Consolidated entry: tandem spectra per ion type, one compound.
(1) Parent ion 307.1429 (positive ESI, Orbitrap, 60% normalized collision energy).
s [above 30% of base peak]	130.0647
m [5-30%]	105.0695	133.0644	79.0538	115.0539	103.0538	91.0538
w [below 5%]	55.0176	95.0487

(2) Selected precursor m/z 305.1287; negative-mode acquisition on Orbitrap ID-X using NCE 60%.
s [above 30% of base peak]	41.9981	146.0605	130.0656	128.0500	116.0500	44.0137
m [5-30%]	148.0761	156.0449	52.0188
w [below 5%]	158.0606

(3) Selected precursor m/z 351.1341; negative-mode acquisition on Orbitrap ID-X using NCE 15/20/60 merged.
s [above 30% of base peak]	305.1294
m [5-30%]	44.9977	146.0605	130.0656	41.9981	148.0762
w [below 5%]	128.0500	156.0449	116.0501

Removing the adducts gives 306.1356 from 307.1429 as [M+H]+; 306.1360 from 305.1287 as [M-H]-; 306.1359 from 351.1341 as [M+HCOO]-.
formula: C19H18N2O2
fragments: from the [M-H]- precursor, 146.0605 C9H8NO-; 130.0656 C9H8N-; 128.0500 C9H6N-; 116.0500 C8H6N-; 41.9981 CNO-
smiles: c12ccccc1[nH]cc2CC(=O)NC1c2ccccc2CC1O
